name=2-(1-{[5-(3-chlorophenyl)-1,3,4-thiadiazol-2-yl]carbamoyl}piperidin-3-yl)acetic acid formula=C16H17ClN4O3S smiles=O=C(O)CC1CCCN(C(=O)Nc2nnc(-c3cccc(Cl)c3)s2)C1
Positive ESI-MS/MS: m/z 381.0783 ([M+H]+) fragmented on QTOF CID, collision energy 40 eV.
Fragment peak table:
+++ (30-100%): [126.0923 [C7H12NO+]; 237.9848 [C9H5ClN3OS+]]
++ (5-30%): [144.1030 [C7H14NO2+]; 212.0056 [C8H7ClN3S+]]
+ (0-5%): [81.0706 [C6H9+]; 83.0497 [C5H7O+]; 108.0815 [C7H10N+]; 109.0656 [C7H9O+]; 124.0764 [C7H10NO+]; 138.0112; 194.9786 [C8H4ClN2S+]]
CCS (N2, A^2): 187.7
